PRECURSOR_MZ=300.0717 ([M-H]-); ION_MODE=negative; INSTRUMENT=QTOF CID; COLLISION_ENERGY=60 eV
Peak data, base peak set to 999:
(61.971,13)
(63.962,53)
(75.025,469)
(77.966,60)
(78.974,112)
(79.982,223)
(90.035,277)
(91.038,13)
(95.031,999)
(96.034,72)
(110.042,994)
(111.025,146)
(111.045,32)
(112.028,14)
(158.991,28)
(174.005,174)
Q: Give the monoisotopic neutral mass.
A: 301.0784
Q: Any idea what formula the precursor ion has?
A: C13H15FNO4S-
Q: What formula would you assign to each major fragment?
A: 174.005 C6H5FNO2S-; 95.031 C6H4F-; 90.035 C6H4N-; 79.982 H2NO2S-; 78.974 HNO2S-
Q: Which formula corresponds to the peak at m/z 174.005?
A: C6H5FNO2S-
Q: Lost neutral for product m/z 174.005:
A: C7H10O2
Q: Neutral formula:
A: C13H16FNO4S
Q: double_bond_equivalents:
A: 6
Q: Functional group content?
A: carboxylic acid, sulfonamide, benzene ring, aryl fluoride
Q: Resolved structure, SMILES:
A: O=C(O)C1(NS(=O)(=O)c2cccc(F)c2)CCCCC1
Q: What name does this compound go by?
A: 1-(3-fluorobenzenesulfonamido)cyclohexane-1-carboxylic acid
